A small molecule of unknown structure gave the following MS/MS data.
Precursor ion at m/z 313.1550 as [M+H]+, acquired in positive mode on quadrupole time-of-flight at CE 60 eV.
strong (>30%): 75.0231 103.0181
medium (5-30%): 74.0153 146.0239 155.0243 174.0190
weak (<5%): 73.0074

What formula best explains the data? C18H20N2O3
What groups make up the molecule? amide; imide; benzene ring
2D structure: O=C1NC(=O)c2c1cccc2C(=O)N(C1CCCCC1)C1CC1
